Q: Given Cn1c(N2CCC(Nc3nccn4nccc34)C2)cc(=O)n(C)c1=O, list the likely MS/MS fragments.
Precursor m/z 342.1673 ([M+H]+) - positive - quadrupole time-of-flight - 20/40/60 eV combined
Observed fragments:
strong (>30%): 159.067 [C8H7N4+] 342.168 [C16H20N7O2+]
medium (5-30%): 105.045 [C6H5N2+] 132.056 [C7H6N3+] 151.087 173.082 [C9H9N4+] 185.082 [C10H9N4+] 187.098 [C10H11N4+] 208.108 [C10H14N3O2+] 230.104 254.104
weak (<5%): 82.029 94.065 172.074 202.109 [C10H12N5+] 204.124 [C10H14N5+]
Ion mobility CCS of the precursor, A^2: 180.8
